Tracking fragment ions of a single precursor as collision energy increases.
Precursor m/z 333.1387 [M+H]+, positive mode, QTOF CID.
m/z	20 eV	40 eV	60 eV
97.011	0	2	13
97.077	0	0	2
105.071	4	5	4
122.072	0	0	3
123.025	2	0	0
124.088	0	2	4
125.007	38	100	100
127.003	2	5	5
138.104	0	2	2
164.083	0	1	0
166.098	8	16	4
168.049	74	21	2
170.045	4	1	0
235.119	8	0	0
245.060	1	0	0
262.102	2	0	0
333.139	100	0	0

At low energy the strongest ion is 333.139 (C16H21N4O2S+), but at high energy 125.007 (C6H5OS+) outgrows it.
Major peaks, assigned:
168.049 C8H10NOS+, 166.098 C8H12N3O+, 125.007 C6H5OS+, 97.011 C5H5S+
Elemental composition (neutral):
C16H20N4O2S
Substance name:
N,N-dimethyl-4-[4-(5-methylthiophene-2-carbonyl)morpholin-2-yl]pyrimidin-2-amine
Best-matching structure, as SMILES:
Cc1ccc(C(=O)N2CCOC(c3ccnc(N(C)C)n3)C2)s1
